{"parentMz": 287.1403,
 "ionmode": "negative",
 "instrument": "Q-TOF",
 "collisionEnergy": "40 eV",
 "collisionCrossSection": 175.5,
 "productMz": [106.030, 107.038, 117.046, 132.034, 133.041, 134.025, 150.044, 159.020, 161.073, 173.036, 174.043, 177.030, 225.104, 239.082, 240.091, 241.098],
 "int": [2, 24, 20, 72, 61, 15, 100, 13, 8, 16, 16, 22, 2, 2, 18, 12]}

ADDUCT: [M-H]-
FORMULA: C16H20N2O3
SMILES: CCOc1ccc(NC(=O)CC2C=CCC2)c(C(N)=O)c1
